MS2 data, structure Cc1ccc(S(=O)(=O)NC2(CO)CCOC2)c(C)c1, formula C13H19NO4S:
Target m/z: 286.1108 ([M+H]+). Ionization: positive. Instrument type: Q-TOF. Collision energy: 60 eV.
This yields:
77.040/100
105.071/65
103.055/65
79.055/62
83.050/6
91.054/4
82.066/3
71.050/2
